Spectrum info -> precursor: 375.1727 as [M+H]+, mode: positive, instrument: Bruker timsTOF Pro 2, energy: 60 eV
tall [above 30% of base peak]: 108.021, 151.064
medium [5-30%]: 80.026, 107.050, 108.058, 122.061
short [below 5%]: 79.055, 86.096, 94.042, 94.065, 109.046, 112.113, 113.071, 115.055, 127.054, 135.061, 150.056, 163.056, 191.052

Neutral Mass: 374.1642
Precursor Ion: C20H24FN2O4+
Fragments: 163.056 C10H8FO+; 94.065 C6H8N+; 86.096 C5H12N+; 80.026 C5H4O+
Formula: C20H23FN2O4
Rdbe: 10
Groups: amide; lactam; benzene ring; piperazine; furan; aryl fluoride
Smiles: CCCC1(C)C(=O)NCCN1C(=O)c1ccc(COc2ccc(F)cc2)o1
